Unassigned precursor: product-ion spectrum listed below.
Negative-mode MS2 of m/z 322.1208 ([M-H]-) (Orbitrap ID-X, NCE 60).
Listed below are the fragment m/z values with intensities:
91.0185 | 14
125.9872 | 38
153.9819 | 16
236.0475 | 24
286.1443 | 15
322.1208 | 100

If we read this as [M-H]-, the neutral should be 322.1208 + 1.0073 = 323.1281 Da.
Within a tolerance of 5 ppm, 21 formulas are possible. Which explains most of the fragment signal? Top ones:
C12H23Cl2N5O +0.3 ppm, 87%
C11H23ClN5O2P +0.9 ppm, 100%
C11H17N9OS +1.2 ppm, 86%
C16H22NO4P -1.8 ppm, 86%
C17H22ClNO3 -2.3 ppm, 100%
Parsimony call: C17H22ClNO3 (-2.3 ppm, RDBE 7) beats C11H23ClN5O2P, which covers the fragments equally but needs more heteroatom kinds.
Main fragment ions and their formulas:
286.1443 C17H20NO3-, loss of hydrogen chloride (ClH)
236.0475 C12H11ClNO2-, loss of C5H10O
153.9819 C7H3ClO2-, loss of C10H18NO
125.9872 C6H3ClO-, loss of C11H18NO2
91.0185 C6H3O-, loss of C11H18ClNO2
This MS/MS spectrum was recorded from O=C(c1ccc(O)c(Cl)c1)N1CCC(C2CCOCC2)CC1, which has the formula C17H22ClNO3.
